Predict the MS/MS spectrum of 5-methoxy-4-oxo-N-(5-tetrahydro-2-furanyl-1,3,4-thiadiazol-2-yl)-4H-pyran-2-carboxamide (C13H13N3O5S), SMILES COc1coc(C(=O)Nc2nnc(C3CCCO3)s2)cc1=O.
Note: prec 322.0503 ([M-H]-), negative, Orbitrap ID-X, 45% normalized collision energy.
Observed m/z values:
Peak m/z  int [%]
57.975    2
82.005    5
110.000   17
125.024   22
178.001   14
193.024   100
279.031   2
322.049   5
